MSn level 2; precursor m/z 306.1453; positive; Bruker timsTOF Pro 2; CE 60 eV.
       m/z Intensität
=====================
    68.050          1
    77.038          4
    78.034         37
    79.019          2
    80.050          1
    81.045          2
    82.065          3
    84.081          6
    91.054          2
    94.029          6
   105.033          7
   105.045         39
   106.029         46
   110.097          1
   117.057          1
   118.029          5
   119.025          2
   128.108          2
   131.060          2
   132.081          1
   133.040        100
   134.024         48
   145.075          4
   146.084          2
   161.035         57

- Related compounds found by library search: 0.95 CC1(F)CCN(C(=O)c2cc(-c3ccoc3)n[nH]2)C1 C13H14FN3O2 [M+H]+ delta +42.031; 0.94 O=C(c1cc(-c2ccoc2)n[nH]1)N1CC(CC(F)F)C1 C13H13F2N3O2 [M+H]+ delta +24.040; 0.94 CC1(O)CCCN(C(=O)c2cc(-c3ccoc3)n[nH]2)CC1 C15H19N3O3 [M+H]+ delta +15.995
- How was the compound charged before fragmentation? [M+H]+
- Which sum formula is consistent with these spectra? C15H19N3O4
- Contained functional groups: amide; alcohol; morpholine; furan; pyrazole
- Assigned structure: CC1(C)CN(C(=O)c2cc(-c3ccoc3)n[nH]2)CC(CO)O1
